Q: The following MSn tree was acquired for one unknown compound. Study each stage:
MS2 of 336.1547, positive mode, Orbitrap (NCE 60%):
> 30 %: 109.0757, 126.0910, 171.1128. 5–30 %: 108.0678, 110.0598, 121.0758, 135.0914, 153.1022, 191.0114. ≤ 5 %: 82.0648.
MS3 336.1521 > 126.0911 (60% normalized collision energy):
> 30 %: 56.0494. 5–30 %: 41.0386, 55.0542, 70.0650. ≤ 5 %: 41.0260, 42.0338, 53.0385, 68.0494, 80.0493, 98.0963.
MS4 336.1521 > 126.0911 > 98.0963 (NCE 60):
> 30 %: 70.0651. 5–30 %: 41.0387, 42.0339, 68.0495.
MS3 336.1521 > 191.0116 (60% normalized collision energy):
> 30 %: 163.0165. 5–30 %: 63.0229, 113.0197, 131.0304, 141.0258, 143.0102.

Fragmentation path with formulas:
C16H22N3O5+ -(C9H10N2O4)-> C7H12NO+ -(CO)-> C6H12N+
{"adduct": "[M+H]+", "formula": "C16H21N3O5", "smiles": "C1Oc2ccc(NC(=O)C(C)N3CCCC(O)(C(N)=O)C3)cc2O1"}
